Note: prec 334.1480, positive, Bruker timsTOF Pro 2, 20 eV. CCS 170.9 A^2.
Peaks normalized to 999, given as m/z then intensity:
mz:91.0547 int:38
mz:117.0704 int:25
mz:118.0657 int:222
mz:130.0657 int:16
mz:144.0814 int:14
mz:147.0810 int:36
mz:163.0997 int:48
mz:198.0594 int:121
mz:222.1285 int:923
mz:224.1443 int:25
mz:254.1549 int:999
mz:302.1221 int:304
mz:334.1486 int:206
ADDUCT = [M+H]+
NEUTRAL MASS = 333.1399
FRAGMENTS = 302.1221 C17H20NO2S+; 254.1549 C17H20NO+; 222.1285 C16H16N+
FORMULA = C18H23NO3S
GROUPS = methoxy; aniline nitrogen; benzene ring
SMILES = COC(CNc1ccccc1CS(C)(=O)=O)Cc1ccccc1
